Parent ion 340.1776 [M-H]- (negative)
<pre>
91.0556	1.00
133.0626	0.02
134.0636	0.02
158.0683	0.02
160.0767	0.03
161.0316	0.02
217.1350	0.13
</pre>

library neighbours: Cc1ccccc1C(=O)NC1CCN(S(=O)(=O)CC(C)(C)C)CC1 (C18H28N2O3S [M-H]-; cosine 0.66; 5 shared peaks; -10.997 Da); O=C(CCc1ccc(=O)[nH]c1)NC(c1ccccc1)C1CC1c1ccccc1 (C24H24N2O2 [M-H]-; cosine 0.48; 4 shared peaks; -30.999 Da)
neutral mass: 341.1852
formula: C18H23N5O2
groups: amide; urea; benzene ring; piperidine; pyrazole
smiles: Cc1ccccc1C(=O)NC1CCN(C(=O)Nc2cnn(C)c2)CC1
instrument: Bruker timsTOF Pro 2
collision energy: 60 eV
ccs: 194.9
